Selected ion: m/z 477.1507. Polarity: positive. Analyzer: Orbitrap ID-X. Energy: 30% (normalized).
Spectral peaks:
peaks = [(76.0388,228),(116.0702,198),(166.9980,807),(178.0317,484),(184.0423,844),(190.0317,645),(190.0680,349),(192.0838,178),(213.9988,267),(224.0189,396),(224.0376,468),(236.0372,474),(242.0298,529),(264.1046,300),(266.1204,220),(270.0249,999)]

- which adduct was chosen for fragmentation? [M+H]+
- Assigned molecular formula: C23H28N2O5S2
- Chemical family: Carboxylic acids and derivatives / Amino acids, peptides, and analogues
- Proposed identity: Temocapril
- Compound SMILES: CCOC(=O)C(CCc1ccccc1)NC1CSC(c2cccs2)CN(CC(=O)O)C1=O
